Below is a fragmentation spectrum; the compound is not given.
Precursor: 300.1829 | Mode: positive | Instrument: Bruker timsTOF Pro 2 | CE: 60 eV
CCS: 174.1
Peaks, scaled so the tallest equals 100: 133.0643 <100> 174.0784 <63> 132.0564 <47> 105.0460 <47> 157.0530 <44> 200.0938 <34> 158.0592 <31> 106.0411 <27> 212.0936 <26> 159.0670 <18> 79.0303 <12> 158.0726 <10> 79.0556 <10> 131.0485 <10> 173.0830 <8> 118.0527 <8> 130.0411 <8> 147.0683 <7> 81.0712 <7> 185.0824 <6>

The [M+H]+ assignment implies a neutral mass of 300.1829 - 1.0073 = 299.1756 Da.
Candidate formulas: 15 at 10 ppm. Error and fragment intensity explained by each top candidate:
C13H22FN5O2 -0.4 ppm, 49%
C14H26N3O2P -2.1 ppm, 50%
C16H21N5O +3.4 ppm, 100%
C15H25NO5 +7.9 ppm, 45%
C13H25N5OS -7.9 ppm, 40%
Fragment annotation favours C16H21N5O, with a +3.4 ppm error and RDBE of 9.
Formulas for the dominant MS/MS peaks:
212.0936 C11H10N5+, loss of C5H12O
200.0938 C10H10N5+, loss of C6H12O
174.0784 C8H8N5+, loss of C8H14O
157.0530 C8H5N4+, loss of C8H17NO
132.0564 C7H6N3+, loss of C9H16N2O
106.0411 C5H4N3+, loss of C11H18N2O
105.0460 C6H5N2+, loss of C10H17N3O
All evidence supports C16H21N5O with the connectivity CC(C)C1CC(Nc2nccc(-c3cnccn3)n2)CCO1.
